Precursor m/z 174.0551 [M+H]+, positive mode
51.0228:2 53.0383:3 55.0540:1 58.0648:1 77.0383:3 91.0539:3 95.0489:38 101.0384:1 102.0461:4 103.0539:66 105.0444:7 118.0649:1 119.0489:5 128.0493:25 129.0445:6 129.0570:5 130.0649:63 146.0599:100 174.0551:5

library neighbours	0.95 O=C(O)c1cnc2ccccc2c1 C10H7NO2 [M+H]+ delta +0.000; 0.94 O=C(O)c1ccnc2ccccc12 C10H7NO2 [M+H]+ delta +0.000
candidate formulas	C10H7NO2 (+0.8 ppm), C5H10F3NS (-4.5 ppm)
formula	C10H7NO2
fragments	146.0599 C9H8NO+, 130.0649 C9H8N+, 129.0570 C9H7N+, 128.0493 C9H6N+, 77.0383 C6H5+
diagnostic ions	77.0383 = phenyl
groups	carboxylic acid; benzene ring; pyridine
smiles	O=C(O)c1cncc2ccccc12
name	Isoquinoline-4-carboxylic acid
instrument	Orbitrap ID-X
collision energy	NCE 60
